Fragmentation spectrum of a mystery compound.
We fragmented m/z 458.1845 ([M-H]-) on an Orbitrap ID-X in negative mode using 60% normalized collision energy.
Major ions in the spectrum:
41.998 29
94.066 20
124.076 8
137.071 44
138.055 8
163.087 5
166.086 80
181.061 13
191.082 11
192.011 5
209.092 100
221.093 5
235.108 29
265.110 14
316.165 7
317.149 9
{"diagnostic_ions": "41.998 = cyanate", "formula": "C24H30ClN3O4", "smiles": "c1cccc(Cl)c1CNC(=O)CC1CCN(C(=O)c2[nH]c(C)c(C(=O)OCC)c2C)CC1"}
